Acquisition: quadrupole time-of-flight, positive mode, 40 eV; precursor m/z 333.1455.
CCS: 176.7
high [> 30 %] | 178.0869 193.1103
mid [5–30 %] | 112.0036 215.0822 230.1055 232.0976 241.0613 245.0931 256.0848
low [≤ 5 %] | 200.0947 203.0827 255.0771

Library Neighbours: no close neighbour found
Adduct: [M+H]+
Formula: C17H20N2O5
Fragments: 256.0848 C14H12N2O3+; 241.0613 C13H9N2O3+; 193.1103 C11H15NO2+; 178.0869 C10H12NO2+; 112.0036 C4H2NO3+
Smiles: CCOc1nc(C(=O)N2CCCc3cc(OC)cc(OC)c32)co1
Name: 1-(2-ethoxy-1,3-oxazole-4-carbonyl)-6,8-dimethoxy-1,2,3,4-tetrahydroquinoline
